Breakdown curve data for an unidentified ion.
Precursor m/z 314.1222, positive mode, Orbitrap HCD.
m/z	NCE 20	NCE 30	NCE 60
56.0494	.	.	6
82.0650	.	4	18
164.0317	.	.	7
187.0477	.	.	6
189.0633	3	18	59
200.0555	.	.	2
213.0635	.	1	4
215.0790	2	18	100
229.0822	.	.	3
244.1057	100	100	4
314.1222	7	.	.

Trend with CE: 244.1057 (C11H13F3N3+) dominant early, 215.0790 (C10H10F3N2+) dominant late.
What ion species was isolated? [M+H]+. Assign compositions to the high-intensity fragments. 244.1057 C11H13F3N3+, 215.0790 C10H10F3N2+, 189.0633 C8H8F3N2+, 82.0650 C5H8N+. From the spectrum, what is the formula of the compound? C13H14F3N5O. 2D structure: FC(F)(F)c1ccc(N2CCN(Cc3nnco3)CC2)nc1. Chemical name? 1-[(1,3,4-oxadiazol-2-yl)methyl]-4-[5-(trifluoromethyl)pyridin-2-yl]piperazine.
